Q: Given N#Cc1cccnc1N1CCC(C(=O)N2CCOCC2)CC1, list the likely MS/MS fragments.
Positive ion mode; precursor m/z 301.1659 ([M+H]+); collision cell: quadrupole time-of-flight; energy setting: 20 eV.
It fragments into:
abundant: m/z 214.098 [C12H12N3O+] 301.166 [C16H21N4O2+]
less abundant: m/z 132.056 [C7H6N3+] 186.103 [C11H12N3+]
low abundance: m/z 88.077 [C4H10NO+]
